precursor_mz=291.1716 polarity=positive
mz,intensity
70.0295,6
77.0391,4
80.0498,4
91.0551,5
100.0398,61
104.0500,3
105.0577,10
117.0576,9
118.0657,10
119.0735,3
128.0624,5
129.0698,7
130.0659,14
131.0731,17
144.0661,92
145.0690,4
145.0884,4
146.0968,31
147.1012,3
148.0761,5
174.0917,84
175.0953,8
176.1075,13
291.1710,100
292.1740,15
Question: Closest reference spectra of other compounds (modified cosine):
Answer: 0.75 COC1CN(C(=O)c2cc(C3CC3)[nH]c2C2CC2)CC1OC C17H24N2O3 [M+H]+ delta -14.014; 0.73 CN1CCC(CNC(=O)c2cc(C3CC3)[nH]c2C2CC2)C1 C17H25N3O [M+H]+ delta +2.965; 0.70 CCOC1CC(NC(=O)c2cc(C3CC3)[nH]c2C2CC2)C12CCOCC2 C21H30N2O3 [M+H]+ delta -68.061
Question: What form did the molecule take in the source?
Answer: [M+H]+
Question: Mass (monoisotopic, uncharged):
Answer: 290.1630
Question: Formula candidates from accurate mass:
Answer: C14H27O4P (-1.3 ppm), C16H22N2O3 (+4.4 ppm), C21H22O (-9.4 ppm), C9H19FN8O2 (+9.7 ppm); 16 CHNOPSFCl formulas within 10 ppm
Question: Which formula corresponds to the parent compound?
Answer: C16H22N2O3
Question: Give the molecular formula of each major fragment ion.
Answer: 176.1075 C11H14NO+, 174.0917 C11H12NO+, 146.0968 C10H12N+, 144.0661 C6H10NO3+, 131.0731 C9H9N+, 130.0659 C9H8N+, 105.0577 C7H7N+, 100.0398 C4H6NO2+
Question: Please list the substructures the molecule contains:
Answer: amide, alcohol, methoxy, pyrrolidine
Question: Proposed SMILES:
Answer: COC1CN(C(=O)c2cc(C3CC3)[nH]c2C2CC2)CC1O
Question: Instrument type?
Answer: Bruker timsTOF Pro 2
Question: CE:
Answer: 20/40/60 eV combined
